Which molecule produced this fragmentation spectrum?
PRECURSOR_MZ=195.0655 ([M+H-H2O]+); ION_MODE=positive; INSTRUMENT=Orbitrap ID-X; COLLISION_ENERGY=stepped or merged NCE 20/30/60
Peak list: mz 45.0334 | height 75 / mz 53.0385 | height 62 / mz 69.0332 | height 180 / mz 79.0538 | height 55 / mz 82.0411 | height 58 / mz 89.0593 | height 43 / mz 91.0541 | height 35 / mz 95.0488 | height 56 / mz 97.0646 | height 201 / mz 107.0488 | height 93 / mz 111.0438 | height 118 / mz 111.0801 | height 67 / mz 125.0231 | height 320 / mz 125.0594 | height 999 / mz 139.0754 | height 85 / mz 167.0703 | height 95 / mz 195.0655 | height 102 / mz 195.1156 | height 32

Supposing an [M+H-H2O]+ ion, M works out to 195.0655 + 17.0033 = 212.0688 Da.
Neutral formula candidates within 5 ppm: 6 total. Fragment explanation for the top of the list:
C10H12O5 +1.5 ppm, 100%
C8H14F2O2S +2.5 ppm, 46%
C7H13FO6 -3.9 ppm, 31%
Peak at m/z 125.0594: consistent with C7H9O2+ from C10H12O5, impossible for C8H14F2O2S.
We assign C10H12O5, which fits the MS/MS peaks best (+1.5 ppm; RDBE = 5).
Annotated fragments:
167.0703 C9H11O3+, loss of carbon monoxide (CO)
139.0754 C8H11O2+, loss of C2O2
125.0594 C7H9O2+, loss of C3H2O2
125.0231 C6H5O3+, loss of C4H6O
111.0438 C6H7O2+, loss of C4H4O2
107.0488 C7H7O+, loss of C3H4O3
97.0646 C6H9O+, loss of C4H2O3
69.0332 C4H5O+, loss of C6H6O3
45.0334 C2H5O+, loss of C8H6O3
Substructure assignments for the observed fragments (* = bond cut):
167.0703 *CC(C)c1cc(OC)cc(=O)o1
139.0754 *CC(C)c1cc(*)cc(=O)o1
125.0594 *c1cc(C(*)C)oc(=O)c1
125.0231 *c1cc(OC)cc(=O)o1
Solution: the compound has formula C10H12O5 and SMILES COc1cc(C(C)CC(=O)O)oc(=O)c1.
Name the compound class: Pyrans / Pyranones and derivatives
